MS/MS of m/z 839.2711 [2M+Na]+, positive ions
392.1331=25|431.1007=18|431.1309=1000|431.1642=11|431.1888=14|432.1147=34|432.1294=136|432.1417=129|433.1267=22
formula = C19H19F3N4O3
instrument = Bruker timsTOF Pro 2
collision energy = stepped 20/40/60 eV
ccs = 261.6
